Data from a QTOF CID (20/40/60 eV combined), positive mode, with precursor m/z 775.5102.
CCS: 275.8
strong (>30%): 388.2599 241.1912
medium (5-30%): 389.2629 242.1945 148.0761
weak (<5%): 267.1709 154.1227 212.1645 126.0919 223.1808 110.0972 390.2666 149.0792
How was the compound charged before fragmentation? [2M+H]+. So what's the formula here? C22H33N3O3. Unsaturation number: 8. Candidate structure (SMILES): CC(C)C(=O)NC1CCOC2(CCN(C(=O)c3cc4c([nH]3)CCCC4)CC2)C1.
